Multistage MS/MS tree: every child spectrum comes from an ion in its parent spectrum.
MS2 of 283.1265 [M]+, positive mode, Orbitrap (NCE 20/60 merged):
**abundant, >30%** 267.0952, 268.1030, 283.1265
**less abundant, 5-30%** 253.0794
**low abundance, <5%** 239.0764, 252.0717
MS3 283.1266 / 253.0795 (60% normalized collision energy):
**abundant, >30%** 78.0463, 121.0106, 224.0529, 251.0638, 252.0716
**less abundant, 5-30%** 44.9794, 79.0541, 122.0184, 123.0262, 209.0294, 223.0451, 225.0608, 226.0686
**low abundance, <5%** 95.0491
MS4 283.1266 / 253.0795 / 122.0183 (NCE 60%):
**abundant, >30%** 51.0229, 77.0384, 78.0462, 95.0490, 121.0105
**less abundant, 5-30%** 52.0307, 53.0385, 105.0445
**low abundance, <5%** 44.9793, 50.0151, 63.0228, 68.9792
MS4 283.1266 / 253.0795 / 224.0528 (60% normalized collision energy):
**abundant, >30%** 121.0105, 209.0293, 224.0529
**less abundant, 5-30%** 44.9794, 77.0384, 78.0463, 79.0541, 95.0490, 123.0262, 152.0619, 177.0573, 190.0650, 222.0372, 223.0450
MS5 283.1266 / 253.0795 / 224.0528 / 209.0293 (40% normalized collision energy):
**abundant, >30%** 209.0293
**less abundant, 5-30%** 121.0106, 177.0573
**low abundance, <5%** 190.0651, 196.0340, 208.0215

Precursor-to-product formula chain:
C17H19N2S+, minus C2H6 gives C15H13N2S+, minus CH3N gives C14H10NS+, minus CH3 gives C13H7NS+
1. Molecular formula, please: C17H19N2S+
2. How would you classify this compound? Benzothiazoles
3. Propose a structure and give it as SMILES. Cc1ccc2c(c1)sc(-c1ccc(N(C)C)cc1)[n+]2C
